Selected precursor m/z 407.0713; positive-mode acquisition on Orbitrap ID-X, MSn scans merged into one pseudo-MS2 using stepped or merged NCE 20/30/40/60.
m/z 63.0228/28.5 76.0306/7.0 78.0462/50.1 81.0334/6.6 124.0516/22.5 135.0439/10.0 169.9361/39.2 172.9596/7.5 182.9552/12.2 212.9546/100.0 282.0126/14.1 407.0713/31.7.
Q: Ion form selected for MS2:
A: [M+H]+
Q: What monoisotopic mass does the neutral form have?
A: 406.0641
Q: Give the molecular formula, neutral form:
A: C17H19BrN4O3
Q: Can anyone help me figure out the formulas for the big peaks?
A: 282.0126 C12H13BrNO2+, 212.9546 C8H6BrO2+, 169.9361 C6H3BrO+, 135.0439 C8H7O2+, 78.0462 C6H6+
Q: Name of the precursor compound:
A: N-{1-[1-(2-bromo-5-methoxybenzoyl)pyrrolidin-3-yl]-1H-pyrazol-4-yl}acetamide
Q: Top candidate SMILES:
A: COc1ccc(Br)c(C(=O)N2CCC(n3cc(NC(C)=O)cn3)C2)c1
